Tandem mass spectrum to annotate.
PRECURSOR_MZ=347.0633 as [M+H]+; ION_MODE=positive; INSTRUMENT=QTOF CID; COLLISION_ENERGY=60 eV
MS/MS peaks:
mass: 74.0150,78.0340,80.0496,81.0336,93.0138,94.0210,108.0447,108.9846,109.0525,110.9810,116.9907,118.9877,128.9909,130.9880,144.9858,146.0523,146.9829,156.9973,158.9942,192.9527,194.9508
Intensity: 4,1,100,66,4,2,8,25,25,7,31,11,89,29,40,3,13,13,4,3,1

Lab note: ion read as [M+H]+, so M = 347.0633 - 1.0073 = 346.0560 Da.
126 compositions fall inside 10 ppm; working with C14H16ClFN2O3S (+1.7 ppm; RDBE 7).
Interpretation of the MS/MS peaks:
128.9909 C6H3ClF+, loss of C8H14N2O3S
108.0447 C6H6NO+, loss of C8H11ClFNO2S
81.0336 C5H5O+, loss of C9H12ClFN2O2S
80.0496 C5H6N+, loss of C9H11ClFNO3S
74.0150 C6H2+, loss of C8H15ClFN2O3S
Result: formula C14H16ClFN2O3S, SMILES CN(C)C(CNS(=O)(=O)c1ccc(Cl)cc1F)c1ccco1
